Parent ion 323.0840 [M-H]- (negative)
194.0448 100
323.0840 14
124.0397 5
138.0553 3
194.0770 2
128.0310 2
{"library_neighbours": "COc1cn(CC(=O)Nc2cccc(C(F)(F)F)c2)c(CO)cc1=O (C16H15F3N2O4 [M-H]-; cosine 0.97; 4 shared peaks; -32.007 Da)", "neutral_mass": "324.0922", "candidate_formulas": "C15H18Cl2N4 (+1.3 ppm), C16H15F3N2S (+1.5 ppm), C15H14F2N2O4 (-2.7 ppm), C8H19F3N4O2S2 (+3.5 ppm), C16H18FO4P (-4.3 ppm); 37 CHNOPSFCl formulas within 5 ppm", "formula": "C15H14F2N2O4", "fragments": "194.0448 C9H8NO4-; 124.0397 C6H6NO2-", "smiles": "COc1cn(CC(=O)Nc2ccc(F)cc2F)c(CO)cc1=O", "instrument": "Orbitrap ID-X", "collision_energy": "NCE 15%"}
